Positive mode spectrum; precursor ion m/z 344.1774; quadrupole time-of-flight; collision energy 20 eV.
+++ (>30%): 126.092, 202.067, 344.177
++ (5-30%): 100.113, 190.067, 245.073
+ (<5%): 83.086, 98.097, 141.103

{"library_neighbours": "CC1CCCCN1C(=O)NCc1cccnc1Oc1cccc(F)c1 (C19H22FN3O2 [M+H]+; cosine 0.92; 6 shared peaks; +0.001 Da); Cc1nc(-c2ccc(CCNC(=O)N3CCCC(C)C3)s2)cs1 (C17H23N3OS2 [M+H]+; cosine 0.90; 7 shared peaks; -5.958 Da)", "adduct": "[M+H]+", "formula": "C19H22FN3O2", "precursor_ion": "C19H23FN3O2+", "smiles": "n1cccc(CNC(=O)N2CCC(C)CC2)c1Oc1cccc(F)c1"}
